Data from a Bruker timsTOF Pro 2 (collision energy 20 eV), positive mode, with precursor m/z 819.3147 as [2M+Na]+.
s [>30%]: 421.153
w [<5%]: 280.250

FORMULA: C20H23ClN6O
